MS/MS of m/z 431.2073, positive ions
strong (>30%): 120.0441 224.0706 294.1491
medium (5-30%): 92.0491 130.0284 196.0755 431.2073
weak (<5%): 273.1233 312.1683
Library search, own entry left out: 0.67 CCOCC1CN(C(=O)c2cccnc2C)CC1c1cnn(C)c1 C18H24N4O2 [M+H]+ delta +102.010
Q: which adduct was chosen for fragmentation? [M+H]+
So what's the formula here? C25H26N4O3
Annotate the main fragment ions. 294.1491 C19H20NO2+; 224.0706 C14H10NO2+; 120.0441 C7H6NO+
What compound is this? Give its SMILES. c1cc(OCCCCC)ccc1C1Nc2ccccc2C(=O)N1NC(=O)c1ccncc1
Instrument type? Orbitrap ID-X
Collision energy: NCE 20/30/60 merged
